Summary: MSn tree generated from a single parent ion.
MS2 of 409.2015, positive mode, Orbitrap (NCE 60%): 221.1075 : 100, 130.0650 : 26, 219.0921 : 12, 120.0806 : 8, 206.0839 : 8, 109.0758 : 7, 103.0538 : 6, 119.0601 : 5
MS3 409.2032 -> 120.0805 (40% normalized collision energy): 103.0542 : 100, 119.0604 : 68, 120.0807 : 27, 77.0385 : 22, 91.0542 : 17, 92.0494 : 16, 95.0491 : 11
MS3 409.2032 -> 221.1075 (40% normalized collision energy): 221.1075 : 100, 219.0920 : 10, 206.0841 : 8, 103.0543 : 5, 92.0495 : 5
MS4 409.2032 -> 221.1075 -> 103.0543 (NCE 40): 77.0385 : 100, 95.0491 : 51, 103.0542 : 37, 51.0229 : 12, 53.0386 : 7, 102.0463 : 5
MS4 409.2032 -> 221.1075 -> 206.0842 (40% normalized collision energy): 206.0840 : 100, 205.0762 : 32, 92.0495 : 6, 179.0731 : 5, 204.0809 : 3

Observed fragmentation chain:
C26H25N4O+ -(C18H15N3O)-> C8H10N+
C26H25N4O+ -(C11H12N2O)-> C15H13N2+ -(C7H6N2)-> C8H7+
C26H25N4O+ -(C11H12N2O)-> C15H13N2+ -(CH3)-> C14H10N2+
Ionization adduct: [M+H]+. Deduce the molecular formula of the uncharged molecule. C26H24N4O. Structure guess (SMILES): O=C(CCn1ccc2ccccc21)NC(Cc1ccccc1)c1nc2ccccc2[nH]1.
